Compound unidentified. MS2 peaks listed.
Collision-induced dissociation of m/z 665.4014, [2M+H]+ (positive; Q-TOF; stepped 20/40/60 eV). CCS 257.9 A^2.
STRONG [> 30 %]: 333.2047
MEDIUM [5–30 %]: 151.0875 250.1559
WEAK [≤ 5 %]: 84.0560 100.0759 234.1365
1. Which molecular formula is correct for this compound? C16H24N6O2
2. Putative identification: 3-[(2S,4R)-1-(3-tert-butyl-1H-pyrazole-5-carbonyl)-4-methoxypyrrolidin-2-yl]-4-methyl-4H-1,2,4-triazole
3. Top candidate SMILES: COC1CC(c2nncn2C)N(C(=O)c2cc(C(C)(C)C)n[nH]2)C1
